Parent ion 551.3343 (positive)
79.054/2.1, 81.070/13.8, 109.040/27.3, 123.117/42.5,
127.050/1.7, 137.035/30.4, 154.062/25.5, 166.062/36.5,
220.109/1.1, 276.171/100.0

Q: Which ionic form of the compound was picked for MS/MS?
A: [2M+H]+
Q: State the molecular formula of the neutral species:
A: C15H21N3O2
Q: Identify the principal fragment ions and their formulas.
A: 276.171 C15H22N3O2+; 166.062 C7H8N3O2+; 154.062 C6H8N3O2+; 137.035 C6H5N2O2+; 123.117 C9H15+; 109.040 C5H5N2O+; 81.070 C6H9+
Q: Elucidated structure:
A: COc1cncc(C(=O)N2CC3(CCC3)C2C(C)C)n1
Q: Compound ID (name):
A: 2-(6-methoxypyrazine-2-carbonyl)-1-(propan-2-yl)-2-azaspiro[3.3]heptane
Q: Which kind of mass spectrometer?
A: Bruker timsTOF Pro 2
Q: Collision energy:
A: 20/40/60 eV combined
Q: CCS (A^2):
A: 235.6
